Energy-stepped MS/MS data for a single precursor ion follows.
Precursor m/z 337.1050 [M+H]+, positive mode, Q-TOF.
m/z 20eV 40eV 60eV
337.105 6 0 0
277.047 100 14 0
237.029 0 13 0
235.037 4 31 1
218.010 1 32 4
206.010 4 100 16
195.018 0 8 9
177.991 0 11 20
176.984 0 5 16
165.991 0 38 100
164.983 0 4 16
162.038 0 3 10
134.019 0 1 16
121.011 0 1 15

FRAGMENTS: 277.047 C13H13N2OS2+, 237.029 C11H11NOS2+, 235.037 C11H11N2S2+, 218.010 C11H8NS2+, 206.010 C10H8NS2+, 177.991 C9H6S2+, 176.984 C9H5S2+, 162.038 C9H8NS+
FORMULA: C16H20N2O2S2
SMILES: CC(=O)N1CCc2sc(-c3csc(COC(C)C)n3)cc2C1
